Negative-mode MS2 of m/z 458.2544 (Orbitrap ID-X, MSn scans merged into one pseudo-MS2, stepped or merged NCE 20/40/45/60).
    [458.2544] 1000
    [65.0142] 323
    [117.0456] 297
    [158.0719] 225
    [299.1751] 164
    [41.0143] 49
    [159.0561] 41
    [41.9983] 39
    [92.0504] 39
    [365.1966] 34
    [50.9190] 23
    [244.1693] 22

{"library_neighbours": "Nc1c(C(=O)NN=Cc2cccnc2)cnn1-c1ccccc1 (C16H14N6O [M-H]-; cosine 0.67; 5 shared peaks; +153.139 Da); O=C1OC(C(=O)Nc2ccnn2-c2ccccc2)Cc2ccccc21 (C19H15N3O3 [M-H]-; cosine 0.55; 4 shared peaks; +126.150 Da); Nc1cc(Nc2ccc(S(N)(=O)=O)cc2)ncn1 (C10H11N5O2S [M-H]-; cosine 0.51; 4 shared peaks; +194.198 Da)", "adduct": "[M-H]-", "formula": "C27H33N5O2", "smiles": "c1nn(-c2ccccc2)c(N)c1C(=O)NCc1ccc(C(=O)NCCCC2CCCCC2)cc1"}
